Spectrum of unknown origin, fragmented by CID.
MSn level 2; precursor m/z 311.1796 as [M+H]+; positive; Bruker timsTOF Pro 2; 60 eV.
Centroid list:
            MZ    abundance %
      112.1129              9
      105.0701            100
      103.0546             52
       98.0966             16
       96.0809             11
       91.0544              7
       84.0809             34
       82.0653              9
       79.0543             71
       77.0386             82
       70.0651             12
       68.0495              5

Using [M+H]+, the arithmetic 311.1796 - 1.0073 gives 310.1723 Da for M.
10 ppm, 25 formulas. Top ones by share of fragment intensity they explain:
C14H20F2N6 +1.8 ppm, 100%
C16H26N2O2S +2.7 ppm, 100%
C13H22N6O3 -9.7 ppm, 100%
Coverage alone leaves C16H26N2O2S and C14H20F2N6 tied. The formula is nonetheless C16H26N2O2S (+2.7 ppm, RDBE 5).
Fragment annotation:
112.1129 C7H14N+, loss of C9H13NO2S
105.0701 C8H9+, loss of C8H18N2O2S
103.0546 C8H7+, loss of C8H20N2O2S
98.0966 C6H12N+, loss of C10H15NO2S
96.0809 C6H10N+, loss of C10H17NO2S
84.0809 C5H10N+, loss of C11H17NO2S
79.0543 C6H7+, loss of C10H20N2O2S
77.0386 C6H5+, loss of C10H22N2O2S; phenyl
70.0651 C4H8N+, loss of C12H19NO2S
Bond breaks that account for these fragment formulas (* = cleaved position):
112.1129 *CC1(N(C)C)CCC1
105.0701 *c1cc(C)ccc1C
103.0546 *c1cc(C)ccc1C
98.0966 *C1(N(C)C)CCC1
The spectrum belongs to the C16H26N2O2S compound Cc1ccc(C)c(S(=O)(=O)N(C)CC2(N(C)C)CCC2)c1.
